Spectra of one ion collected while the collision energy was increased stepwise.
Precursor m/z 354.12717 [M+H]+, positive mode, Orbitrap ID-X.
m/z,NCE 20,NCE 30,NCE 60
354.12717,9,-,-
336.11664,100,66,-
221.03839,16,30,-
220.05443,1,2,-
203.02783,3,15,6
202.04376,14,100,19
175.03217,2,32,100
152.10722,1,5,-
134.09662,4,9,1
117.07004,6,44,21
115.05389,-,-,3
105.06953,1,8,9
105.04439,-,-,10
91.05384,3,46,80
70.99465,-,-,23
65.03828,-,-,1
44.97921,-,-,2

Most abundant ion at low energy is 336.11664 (C19H18N3OS+); at high energy it is 175.03217 (C9H7N2S+).
FRAGMENTS	336.11664 C19H18N3OS+; 203.02783 C10H7N2OS+; 202.04376 C10H8N3S+; 175.03217 C9H7N2S+; 117.07004 C9H9+; 91.05384 C7H7+
FORMULA	C19H19N3O2S
SMILES	c1(CC(=O)NC(CO)Cc2ccccc2)csc(-c2ccccn2)n1
